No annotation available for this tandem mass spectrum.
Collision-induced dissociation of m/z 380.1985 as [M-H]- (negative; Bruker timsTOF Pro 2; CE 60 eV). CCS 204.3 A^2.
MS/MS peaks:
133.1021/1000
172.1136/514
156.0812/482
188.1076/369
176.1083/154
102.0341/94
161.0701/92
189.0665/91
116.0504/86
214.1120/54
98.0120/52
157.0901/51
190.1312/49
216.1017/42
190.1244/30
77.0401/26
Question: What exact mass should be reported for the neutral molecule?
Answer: 381.2052
Question: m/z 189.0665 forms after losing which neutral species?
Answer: C12H17NO
Question: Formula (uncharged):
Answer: C22H27N3O3
Question: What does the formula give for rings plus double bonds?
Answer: 11
Question: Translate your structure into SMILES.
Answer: CNC(=O)C(NC(=O)CNC(=O)c1ccc(C(C)(C)C)cc1)c1ccccc1
